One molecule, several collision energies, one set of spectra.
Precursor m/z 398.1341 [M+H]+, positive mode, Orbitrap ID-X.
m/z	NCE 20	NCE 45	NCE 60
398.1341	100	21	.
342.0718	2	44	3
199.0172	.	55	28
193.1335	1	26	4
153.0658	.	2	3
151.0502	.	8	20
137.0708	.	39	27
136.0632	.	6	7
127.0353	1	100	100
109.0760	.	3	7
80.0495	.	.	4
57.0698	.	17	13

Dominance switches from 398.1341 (C18H22F2N3O3S+) to 127.0353 (C7H5F2+) across the collision energy range.
Fragments	342.0718 C14H14F2N3O3S+, 199.0172 C7H7N2O3S+, 193.1335 C11H17N2O+, 137.0708 C7H9N2O+, 127.0353 C7H5F2+, 57.0698 C4H9+
Formula	C18H21F2N3O3S
Smiles	CC(C)CN1CCn2cc(S(=O)(=O)NCc3ccc(F)cc3F)cc2C1=O
